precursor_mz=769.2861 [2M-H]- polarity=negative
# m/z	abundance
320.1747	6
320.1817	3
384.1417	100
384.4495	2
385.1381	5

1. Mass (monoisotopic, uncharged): 385.1460
2. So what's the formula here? C20H23N3O3S
3. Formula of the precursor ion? C40H45N6O6S2-
4. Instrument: Bruker timsTOF Pro 2
5. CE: 20/40/60 eV combined
6. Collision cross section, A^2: 273.7
